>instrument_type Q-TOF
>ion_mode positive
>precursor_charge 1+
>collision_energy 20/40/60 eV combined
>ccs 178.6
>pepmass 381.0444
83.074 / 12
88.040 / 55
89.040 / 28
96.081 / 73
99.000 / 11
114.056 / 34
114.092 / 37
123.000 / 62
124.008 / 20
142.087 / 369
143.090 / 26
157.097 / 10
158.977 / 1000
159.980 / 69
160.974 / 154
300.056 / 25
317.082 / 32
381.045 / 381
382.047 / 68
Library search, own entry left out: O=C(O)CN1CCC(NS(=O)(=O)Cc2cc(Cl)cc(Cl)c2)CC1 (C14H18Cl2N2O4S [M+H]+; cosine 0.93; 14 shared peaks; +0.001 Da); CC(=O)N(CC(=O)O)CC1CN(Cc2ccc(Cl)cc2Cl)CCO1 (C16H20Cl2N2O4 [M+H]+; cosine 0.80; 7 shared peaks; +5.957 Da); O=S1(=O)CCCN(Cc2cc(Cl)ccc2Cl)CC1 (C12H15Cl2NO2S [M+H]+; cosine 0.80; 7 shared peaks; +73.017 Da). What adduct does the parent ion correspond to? [M+H]+. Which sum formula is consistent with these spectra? C14H18Cl2N2O4S. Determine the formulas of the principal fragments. 158.977 C7H5Cl2+; 142.087 C7H12NO2+; 123.000 C7H4Cl+; 96.081 C6H10N+; 88.040 C3H6NO2+. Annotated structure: O=C(O)CN1CCC(NS(=O)(=O)Cc2c(Cl)cccc2Cl)CC1.
